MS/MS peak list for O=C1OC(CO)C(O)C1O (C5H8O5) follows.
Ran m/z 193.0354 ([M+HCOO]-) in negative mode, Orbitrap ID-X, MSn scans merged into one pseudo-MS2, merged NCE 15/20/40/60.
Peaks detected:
|ProductMz|RA|ion|
|-----|-----|-----|
|44.998|100|CHO2-|
|147.029|65|C5H7O5-|
|59.014|49|C2H3O2-|
|129.019|26|C5H5O4-|
|99.009|25|C4H3O3-|
|57.034|15|C3H5O-|
|71.014|11|C3H3O2-|
